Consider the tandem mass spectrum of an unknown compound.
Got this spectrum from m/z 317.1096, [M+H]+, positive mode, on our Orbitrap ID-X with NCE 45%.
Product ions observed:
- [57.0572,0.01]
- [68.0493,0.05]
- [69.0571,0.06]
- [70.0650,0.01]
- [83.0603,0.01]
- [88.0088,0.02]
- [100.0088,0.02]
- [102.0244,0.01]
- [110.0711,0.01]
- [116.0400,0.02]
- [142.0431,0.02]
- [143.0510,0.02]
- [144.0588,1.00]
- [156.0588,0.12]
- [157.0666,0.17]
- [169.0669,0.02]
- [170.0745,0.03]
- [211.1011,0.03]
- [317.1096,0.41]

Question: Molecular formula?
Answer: C12H20N4O2S2
Question: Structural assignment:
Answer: CC(C)c1nnc(N2CCN(S(=O)(=O)C3CC3)CC2)s1
Question: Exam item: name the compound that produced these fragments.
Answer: 1-(cyclopropanesulfonyl)-4-[5-(propan-2-yl)-1,3,4-thiadiazol-2-yl]piperazine
